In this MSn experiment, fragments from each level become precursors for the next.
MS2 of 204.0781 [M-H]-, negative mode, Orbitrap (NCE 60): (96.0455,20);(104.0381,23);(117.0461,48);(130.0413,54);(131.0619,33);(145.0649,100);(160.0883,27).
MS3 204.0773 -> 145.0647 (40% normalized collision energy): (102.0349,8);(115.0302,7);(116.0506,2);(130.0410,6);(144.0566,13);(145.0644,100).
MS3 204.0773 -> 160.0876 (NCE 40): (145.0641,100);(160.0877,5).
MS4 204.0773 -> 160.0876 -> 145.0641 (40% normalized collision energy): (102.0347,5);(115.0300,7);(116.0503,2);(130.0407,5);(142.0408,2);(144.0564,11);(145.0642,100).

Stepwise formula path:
C10H10N3O2- -(C2H3O2)-> C8H7N3-
C10H10N3O2- -(CO2)-> C9H10N3- -(CH3)-> C8H7N3-
Formula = C10H11N3O2
Smiles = Cc1cc(C(=O)O)c2c(C)nn(C)c2n1
